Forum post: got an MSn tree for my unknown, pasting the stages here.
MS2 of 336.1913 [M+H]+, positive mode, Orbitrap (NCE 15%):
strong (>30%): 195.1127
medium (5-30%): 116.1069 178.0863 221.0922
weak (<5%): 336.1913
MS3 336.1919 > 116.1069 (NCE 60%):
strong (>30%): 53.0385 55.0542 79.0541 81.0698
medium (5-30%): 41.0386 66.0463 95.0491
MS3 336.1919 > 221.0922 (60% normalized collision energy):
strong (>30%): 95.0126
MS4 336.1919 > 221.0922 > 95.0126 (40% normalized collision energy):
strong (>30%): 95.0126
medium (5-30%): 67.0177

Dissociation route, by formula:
C17H26N3O4+ -(C11H12N2O3)-> C6H14NO+
C17H26N3O4+ -(C6H13NO)-> C11H13N2O3+ -(C6H10N2O)-> C5H3O2+
FORMULA	C17H25N3O4
SMILES	O=C(NC1CCC(O)CC1)NC1CCN(C(=O)c2ccco2)CC1
